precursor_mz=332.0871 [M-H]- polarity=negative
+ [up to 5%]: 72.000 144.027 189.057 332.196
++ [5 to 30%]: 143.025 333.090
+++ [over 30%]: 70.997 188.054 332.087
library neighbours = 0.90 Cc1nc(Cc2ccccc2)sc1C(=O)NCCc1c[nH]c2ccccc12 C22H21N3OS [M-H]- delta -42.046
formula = C19H15N3OS
smiles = Cc1nc(Cc2ccccc2)sc1C(=O)Nc1cccc(C#N)c1
instrument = Bruker timsTOF Pro 2
collision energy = stepped 20/40/60 eV
ccs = 187.3
